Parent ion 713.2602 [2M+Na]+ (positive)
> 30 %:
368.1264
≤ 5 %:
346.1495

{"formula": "C14H23N3O5S", "instrument": "Bruker timsTOF Pro 2", "collision_energy": "20 eV", "ccs": "272.8"}
